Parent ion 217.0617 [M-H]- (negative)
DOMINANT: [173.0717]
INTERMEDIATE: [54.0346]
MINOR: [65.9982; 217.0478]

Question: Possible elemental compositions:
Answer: C9H12F2N2S (+0.2 ppm), C11H10N2O3 (-0.8 ppm), C6H11ClN6O (+3.2 ppm); 5 CHNOPSFCl formulas within 5 ppm
Question: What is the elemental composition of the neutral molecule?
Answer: C11H10N2O3
Question: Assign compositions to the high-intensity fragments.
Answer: 173.0717 C10H9N2O-, 54.0346 C3H4N-
Question: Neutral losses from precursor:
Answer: CO2 (carbon dioxide) to 173.0717
Question: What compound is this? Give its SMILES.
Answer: O=C(O)CC1=NN(c2ccccc2)C(=O)C1
Question: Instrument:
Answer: Orbitrap ID-X
Question: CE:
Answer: 15% (normalized)
